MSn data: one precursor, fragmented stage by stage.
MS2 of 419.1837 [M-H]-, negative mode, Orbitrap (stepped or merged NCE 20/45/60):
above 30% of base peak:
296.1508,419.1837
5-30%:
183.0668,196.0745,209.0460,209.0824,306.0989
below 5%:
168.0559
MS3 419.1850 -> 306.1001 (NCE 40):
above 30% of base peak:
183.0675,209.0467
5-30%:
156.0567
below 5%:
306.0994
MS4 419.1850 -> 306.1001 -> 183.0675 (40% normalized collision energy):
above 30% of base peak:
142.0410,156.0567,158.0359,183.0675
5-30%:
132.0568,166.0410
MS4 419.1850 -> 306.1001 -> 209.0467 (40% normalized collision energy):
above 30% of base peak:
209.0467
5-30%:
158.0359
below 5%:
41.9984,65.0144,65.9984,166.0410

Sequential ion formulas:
C22H23N6O3- -(C6H11NO)-> C16H12N5O2- -(C6H5NO2)-> C10H7N4-
C22H23N6O3- -(C6H11NO)-> C16H12N5O2- -(C5H7NO)-> C11H5N4O-
1. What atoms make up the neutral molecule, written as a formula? C22H24N6O3
2. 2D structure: Nc1c(C(=O)NCc2ccco2)c2nc3ccccc3nc2n1CCN1CCOCC1
